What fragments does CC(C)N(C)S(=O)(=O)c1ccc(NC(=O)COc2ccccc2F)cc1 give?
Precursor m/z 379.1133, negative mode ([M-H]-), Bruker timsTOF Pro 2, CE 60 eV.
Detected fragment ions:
mz=91.020 int=7
mz=111.026 int=100 C6H4FO-
mz=166.066 int=3
mz=167.074 int=7
mz=185.066 int=14
mz=201.060 int=5
